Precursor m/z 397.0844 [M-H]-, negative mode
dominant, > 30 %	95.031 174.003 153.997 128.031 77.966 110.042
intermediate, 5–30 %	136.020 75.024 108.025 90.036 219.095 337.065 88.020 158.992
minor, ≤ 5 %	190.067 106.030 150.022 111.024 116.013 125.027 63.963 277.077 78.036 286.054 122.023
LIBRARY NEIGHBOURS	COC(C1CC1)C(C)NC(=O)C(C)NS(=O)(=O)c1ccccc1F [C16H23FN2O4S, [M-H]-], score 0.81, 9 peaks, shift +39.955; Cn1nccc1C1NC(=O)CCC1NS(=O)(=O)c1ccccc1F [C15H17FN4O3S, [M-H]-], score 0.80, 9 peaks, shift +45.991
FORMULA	C18H17F3N2O3S
RDBE	10
SMILES	O=C(Nc1cccc(F)c1F)C1CCN(S(=O)(=O)c2ccccc2F)CC1
INSTRUMENT	Bruker timsTOF Pro 2
COLLISION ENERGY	60 eV
CCS	181.3
